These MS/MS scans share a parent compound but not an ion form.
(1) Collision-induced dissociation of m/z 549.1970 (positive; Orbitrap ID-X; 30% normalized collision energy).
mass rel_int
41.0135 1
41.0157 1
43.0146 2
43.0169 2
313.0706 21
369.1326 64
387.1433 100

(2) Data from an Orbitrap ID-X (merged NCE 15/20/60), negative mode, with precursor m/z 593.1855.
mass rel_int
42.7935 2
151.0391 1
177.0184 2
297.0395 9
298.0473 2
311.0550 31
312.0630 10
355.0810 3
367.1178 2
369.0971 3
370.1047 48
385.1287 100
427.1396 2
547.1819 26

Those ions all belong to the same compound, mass 548.1897 from 549.1970 as [M+H]+; 548.1873 from 593.1855 as [M+HCOO]-.
- Empirical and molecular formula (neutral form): C27H32O12
- Main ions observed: from the [M+H]+ precursor, 387.1433 C21H23O7+; 369.1326 C21H21O6+; 313.0706 C17H13O6+
- Class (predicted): Flavonoids
- State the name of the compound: Maohuoside A
- Structure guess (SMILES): COc1ccc(-c2oc3c(CCC(C)(C)O)c(OC4OC(CO)C(O)C(O)C4O)cc(O)c3c(=O)c2O)cc1
